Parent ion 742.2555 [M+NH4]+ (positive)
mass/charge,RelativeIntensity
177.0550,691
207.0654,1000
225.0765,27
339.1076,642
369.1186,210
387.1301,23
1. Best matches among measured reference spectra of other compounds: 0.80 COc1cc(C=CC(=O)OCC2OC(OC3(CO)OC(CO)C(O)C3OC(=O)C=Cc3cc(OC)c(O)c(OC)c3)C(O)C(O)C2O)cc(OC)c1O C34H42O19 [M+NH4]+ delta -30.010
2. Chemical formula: C33H40O18
3. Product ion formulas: 369.1186 C17H21O9+, 339.1076 C16H19O8+, 207.0654 C11H11O4+, 177.0550 C10H9O3+
4. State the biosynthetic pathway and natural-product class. Shikimates and Phenylpropanoids; Phenylpropanoids (C6-C3); Cinnamic acids and derivatives
5. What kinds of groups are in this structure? ester, phenol, alcohol, methoxy, glycoside, benzene ring
6. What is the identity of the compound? 1-Sinapoyl-2-feruloylgentiobiose
7. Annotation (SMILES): O1C(CO)C(O)C(O)C(O)C1OCC1OC(OC(=O)C=Cc2cc(OC)c(O)c(OC)c2)C(OC(=O)C=Cc2ccc(O)c(OC)c2)C(O)C1O
8. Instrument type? Orbitrap ID-X
9. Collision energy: NCE 20
